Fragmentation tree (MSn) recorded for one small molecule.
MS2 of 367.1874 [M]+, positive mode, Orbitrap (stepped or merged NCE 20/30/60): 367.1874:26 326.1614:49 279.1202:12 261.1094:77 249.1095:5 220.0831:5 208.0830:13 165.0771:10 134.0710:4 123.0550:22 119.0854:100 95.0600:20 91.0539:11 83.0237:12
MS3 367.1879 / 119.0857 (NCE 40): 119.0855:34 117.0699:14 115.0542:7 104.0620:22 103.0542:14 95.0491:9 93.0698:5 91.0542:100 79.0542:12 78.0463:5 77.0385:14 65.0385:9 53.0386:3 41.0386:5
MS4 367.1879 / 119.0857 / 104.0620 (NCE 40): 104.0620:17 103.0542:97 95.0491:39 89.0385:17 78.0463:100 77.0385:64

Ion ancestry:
C19H23N6O2+, minus C10H12N6O2 gives C9H11+, minus CH3 gives C8H8+
Predicted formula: C19H23N6O2+. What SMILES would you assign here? CC1=NNC2=[N+](C1C)C1C(=O)N(Cc3cc(C)ccc3C)C(=O)N(C)C1=N2.
